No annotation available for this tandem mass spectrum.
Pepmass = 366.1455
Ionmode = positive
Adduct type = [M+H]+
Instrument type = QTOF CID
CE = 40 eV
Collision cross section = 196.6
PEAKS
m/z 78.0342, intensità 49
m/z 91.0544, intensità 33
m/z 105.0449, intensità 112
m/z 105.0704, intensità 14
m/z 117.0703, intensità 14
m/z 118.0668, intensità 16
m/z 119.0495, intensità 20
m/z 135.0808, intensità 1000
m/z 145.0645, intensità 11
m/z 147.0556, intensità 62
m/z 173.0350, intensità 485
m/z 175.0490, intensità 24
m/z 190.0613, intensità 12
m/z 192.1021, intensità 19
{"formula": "C20H19N3O4", "smiles": "COC(=O)CC(NC(=O)c1cnc2ccccn2c1=O)c1ccc(C)cc1", "name": "methyl 3-(4-methylphenyl)-3-({4-oxo-4H-pyrido[1,2-a]pyrimidin-3-yl}formamido)propanoate"}
